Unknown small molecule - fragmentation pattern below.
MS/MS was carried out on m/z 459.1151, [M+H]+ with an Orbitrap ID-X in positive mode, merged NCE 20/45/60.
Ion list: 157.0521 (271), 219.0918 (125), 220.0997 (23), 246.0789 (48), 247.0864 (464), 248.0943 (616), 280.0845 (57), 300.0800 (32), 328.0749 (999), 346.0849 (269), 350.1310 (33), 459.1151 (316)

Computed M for [M+H]+: 459.1151 - 1.0073 = 458.1078
The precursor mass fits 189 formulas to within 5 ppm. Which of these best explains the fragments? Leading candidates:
C13H23F4N2O9P +0.2 ppm, 99%
C17H18F3N6O4P -0.2 ppm, 100%
C24H18F4N2OS +0.5 ppm, 98%
C21H22N4O4S2 -0.9 ppm, 100%
C22H15FN8OS +1.0 ppm, 99%
Rather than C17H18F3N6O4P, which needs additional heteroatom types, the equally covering C21H22N4O4S2 is selected (-0.9 ppm, RDBE 13).
Subformula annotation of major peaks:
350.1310 C20H20N3OS+, loss of CH3NO3S
328.0749 C16H14N3O3S+, loss of C5H9NOS
300.0800 C15H14N3O2S+, loss of C6H9NO2S
247.0864 C16H11N2O+, loss of C5H12N2O3S2
219.0918 C15H11N2+, loss of C6H12N2O4S2
The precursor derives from 4-{[8-METHOXY-2-(THIOMORPHOLINE-4-CARBONYL)QUINOLIN-4-YL]AMINO}BENZENE-1-SULFONAMIDE (C21H22N4O4S2), SMILES COc1cccc2c(Nc3ccc(S(N)(=O)=O)cc3)cc(C(=O)N3CCSCC3)nc12.
Which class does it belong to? Quinoline carboxamides
